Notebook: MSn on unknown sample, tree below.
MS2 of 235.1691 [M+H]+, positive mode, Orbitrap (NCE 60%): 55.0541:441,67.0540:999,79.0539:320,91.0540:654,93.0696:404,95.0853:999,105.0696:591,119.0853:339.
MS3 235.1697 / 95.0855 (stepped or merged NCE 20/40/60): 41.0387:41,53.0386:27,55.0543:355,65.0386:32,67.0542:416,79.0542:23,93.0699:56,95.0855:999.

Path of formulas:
C15H23O2+, minus C8H12O2 gives C7H11+
{"formula": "C15H22O2", "name": "Isopetasol", "smiles": "CC(C)=C1CC2(C)C(=CC1=O)CCC(O)C2C", "reported_from": "Petasites pyrenaicus, Petasites hybridus, Petasites fragrans, among others"}
